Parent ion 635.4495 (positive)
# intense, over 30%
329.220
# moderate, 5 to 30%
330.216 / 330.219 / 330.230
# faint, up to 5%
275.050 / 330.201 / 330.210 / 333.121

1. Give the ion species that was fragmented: [2M+Na]+
2. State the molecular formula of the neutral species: C18H30N2O2
3. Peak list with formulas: 329.220 C18H30N2NaO2+
4. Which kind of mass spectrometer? Bruker timsTOF Pro 2
5. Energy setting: 60 eV
6. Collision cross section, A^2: 258.4
